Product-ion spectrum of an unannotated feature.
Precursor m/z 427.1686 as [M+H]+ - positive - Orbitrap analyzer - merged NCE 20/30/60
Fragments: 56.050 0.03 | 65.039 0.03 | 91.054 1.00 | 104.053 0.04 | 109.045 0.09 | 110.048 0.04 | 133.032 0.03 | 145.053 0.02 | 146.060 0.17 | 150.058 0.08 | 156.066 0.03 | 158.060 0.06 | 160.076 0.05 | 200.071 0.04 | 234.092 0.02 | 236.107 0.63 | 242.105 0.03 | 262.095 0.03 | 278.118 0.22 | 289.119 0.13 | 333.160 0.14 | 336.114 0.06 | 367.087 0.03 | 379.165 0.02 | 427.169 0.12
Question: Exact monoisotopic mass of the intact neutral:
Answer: 426.1613
Question: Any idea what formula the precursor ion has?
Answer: C23H27N2O4S+
Question: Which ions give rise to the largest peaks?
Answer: 278.118 C18H16NO2+; 236.107 C16H14NO+; 91.054 C7H7+
Question: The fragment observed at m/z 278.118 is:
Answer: C18H16NO2+
Question: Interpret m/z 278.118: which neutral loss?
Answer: C5H11NO2S
Question: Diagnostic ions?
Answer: 91.054 = benzyl/tropylium
Question: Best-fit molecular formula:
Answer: C23H26N2O4S
Question: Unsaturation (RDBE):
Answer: 12
Question: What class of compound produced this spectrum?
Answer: Amino acids, peptides, and analogues
Question: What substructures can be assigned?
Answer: carboxylic acid; amide; thioether; benzene ring; indole
Question: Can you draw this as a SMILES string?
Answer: CSCCC(NC(=O)CCn1ccc2ccc(OCc3ccccc3)cc21)C(=O)O
